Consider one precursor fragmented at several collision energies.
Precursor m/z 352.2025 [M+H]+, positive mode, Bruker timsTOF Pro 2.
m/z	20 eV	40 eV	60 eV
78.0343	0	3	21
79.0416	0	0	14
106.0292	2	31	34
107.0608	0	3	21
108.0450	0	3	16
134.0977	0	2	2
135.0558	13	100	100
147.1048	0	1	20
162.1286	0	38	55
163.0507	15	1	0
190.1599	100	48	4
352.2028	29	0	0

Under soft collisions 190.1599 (C13H20N+) leads; under hard collisions 135.0558 (C7H7N2O+) leads.
1. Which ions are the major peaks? 190.1599 C13H20N+; 163.0507 C8H7N2O2+; 162.1286 C11H16N+; 147.1048 C10H13N+; 135.0558 C7H7N2O+; 108.0450 C6H6NO+; 107.0608 C6H7N2+; 106.0292 C6H4NO+
2. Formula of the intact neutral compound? C21H25N3O2
3. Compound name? N-[2-(6-tert-butyl-1,2,3,4-tetrahydroquinolin-1-yl)-2-oxoethyl]pyridine-3-carboxamide
4. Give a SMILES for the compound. CC(C)(C)c1ccc2c(c1)CCCN2C(=O)CNC(=O)c1cccnc1
